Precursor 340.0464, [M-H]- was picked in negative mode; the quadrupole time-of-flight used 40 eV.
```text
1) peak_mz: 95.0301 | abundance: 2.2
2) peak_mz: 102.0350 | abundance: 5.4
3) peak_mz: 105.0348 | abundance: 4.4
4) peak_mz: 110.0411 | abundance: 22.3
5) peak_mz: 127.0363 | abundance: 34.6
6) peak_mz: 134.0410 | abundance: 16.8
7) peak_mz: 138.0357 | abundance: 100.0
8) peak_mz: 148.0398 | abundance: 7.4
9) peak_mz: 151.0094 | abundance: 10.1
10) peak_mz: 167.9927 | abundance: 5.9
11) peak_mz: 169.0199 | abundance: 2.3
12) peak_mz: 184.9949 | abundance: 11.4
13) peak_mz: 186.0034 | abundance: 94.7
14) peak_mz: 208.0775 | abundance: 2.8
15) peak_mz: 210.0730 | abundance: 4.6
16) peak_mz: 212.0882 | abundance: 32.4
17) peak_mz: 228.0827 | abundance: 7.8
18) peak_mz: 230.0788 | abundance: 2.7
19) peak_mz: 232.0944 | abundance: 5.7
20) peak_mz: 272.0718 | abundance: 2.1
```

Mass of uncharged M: 341.0533. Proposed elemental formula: C15H13F2NO4S. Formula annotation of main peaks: 186.0034 C7H5FNO2S-; 184.9949 C7H4FNO2S-; 151.0094 C7H5NOS-; 148.0398 C8H6NO2-; 127.0363 C7H5F2-. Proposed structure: O=C(O)c1cccc(CNS(=O)(=O)Cc2c(F)cccc2F)c1.
